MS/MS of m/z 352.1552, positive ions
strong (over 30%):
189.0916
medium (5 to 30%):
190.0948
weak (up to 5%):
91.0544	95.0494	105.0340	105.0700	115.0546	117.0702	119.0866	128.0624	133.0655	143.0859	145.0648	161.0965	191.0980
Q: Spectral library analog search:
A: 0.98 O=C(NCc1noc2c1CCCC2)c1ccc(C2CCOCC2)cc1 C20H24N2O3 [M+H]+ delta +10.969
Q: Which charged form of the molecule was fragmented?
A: [M+H]+
Q: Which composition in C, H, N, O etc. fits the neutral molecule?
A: C21H21NO4
Q: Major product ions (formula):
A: 189.0916 C12H13O2+; 117.0702 C9H9+; 91.0544 C7H7+
Q: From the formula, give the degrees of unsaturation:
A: 12
Q: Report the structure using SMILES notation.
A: O=C(O)C1CN(C(=O)c2ccc(C3CCOCC3)cc2)c2ccccc21
Q: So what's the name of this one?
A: 1-[4-(oxan-4-yl)benzoyl]-2,3-dihydro-1H-indole-3-carboxylic acid
Q: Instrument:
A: Bruker timsTOF Pro 2
Q: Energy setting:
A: 40 eV
Q: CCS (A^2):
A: 188.7
